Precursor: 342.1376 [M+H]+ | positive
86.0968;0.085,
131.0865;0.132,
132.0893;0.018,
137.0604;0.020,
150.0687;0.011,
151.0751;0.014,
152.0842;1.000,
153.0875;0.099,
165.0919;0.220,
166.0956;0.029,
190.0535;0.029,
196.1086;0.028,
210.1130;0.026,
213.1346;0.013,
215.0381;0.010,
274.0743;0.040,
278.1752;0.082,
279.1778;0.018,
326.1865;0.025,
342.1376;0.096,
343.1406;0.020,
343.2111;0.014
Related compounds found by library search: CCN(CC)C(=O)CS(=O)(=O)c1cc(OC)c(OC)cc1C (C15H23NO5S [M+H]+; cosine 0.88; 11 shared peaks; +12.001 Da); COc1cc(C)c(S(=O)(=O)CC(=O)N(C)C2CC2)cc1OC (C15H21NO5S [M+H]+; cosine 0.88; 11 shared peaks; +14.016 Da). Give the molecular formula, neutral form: C16H23NO5S. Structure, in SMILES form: COc1cc(C)c(S(=O)(=O)CC(=O)NC2CCCC2)cc1OC. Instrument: Bruker timsTOF Pro 2. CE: 20 eV. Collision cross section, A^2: 183.9.
